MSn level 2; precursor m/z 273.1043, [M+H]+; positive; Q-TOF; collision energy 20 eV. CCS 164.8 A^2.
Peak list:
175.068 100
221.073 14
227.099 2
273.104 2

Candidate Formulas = C7H20N4O3S2 (-2.4 ppm), C15H13FN2O2 (+3.4 ppm), C11H22Cl2O3 (+8.9 ppm), C10H16N4O3S (+10.0 ppm); 30 CHNOPSFCl formulas within 10 ppm
Formula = C15H13FN2O2
Name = but-3-yn-2-yl 2-[1-(4-fluorophenyl)-1H-pyrazol-3-yl]acetate
Smiles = C#CC(C)OC(=O)Cc1ccn(-c2ccc(F)cc2)n1
